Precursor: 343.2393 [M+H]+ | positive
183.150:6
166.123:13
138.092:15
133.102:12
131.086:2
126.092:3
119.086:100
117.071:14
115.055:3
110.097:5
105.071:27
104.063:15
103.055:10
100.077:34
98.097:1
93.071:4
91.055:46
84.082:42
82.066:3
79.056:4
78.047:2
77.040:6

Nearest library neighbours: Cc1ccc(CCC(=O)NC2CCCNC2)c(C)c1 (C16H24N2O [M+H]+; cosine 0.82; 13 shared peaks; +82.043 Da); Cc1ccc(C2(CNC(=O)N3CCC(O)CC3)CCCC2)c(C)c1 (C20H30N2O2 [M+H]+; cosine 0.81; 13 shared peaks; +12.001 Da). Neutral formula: C21H30N2O2. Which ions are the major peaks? 138.092 C8H12NO+; 119.086 C9H11+; 117.071 C9H9+; 105.071 C8H9+; 104.063 C8H8+; 100.077 C5H10NO+; 91.055 C7H7+; 84.082 C5H10N+. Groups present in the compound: amide, lactam, benzene ring, piperidine. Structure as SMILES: CCc1ccc(CCC(=O)N2CCC(N3CCCCC3=O)CC2)cc1. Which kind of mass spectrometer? Bruker timsTOF Pro 2. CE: 60 eV. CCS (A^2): 187.6.
